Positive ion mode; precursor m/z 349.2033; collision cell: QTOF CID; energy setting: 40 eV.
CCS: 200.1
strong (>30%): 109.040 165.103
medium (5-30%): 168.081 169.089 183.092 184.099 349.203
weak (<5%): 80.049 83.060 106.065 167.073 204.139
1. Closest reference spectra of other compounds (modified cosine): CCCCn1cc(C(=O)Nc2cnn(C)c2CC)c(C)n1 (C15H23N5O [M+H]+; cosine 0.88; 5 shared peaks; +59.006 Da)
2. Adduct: [M+H]+
3. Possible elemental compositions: C13H26ClFN8 (+2.1 ppm), C21H24N4O (+2.9 ppm), C20H28O5 (+6.7 ppm), C18H34ClO2P (-7.1 ppm), C18H30F2O2S (+7.4 ppm); 32 CHNOPSFCl formulas within 10 ppm
4. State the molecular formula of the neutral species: C21H24N4O
5. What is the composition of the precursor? C21H25N4O+
6. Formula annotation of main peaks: 183.092 C12H11N2+; 169.089 C12H11N+; 168.081 C12H10N+; 165.103 C9H13N2O+; 109.040 C5H5N2O+
7. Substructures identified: amide, benzene ring, pyridine, pyrazole
8. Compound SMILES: Cc1c(C(=O)NC(c2ccccc2)c2ccncc2)cnn1CC(C)C
9. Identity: 5-methyl-1-(2-methylpropyl)-N-[phenyl(pyridin-4-yl)methyl]-1H-pyrazole-4-carboxamide
